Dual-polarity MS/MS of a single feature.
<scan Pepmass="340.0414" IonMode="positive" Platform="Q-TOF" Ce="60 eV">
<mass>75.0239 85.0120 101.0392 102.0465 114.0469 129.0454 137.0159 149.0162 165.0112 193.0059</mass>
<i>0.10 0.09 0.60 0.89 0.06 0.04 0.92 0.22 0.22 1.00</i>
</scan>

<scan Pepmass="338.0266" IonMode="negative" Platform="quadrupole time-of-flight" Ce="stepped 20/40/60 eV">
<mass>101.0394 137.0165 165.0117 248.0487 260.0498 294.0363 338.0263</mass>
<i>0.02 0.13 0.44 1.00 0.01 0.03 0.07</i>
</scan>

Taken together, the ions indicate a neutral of 339.0341 from 340.0414 as [M+H]+; 339.0339 from 338.0266 as [M-H]-.
formula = C15H14ClNO4S
fragments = from the [M+H]+ precursor, 193.0059 C10H6ClO2+, 165.0112 C9H6ClO+, 137.0159 C8H6Cl+, 102.0465 C8H6+, 101.0392 C8H5+
smiles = Cc1c(C(=O)NC2(C(=O)O)CCSC2)oc2ccc(Cl)cc12
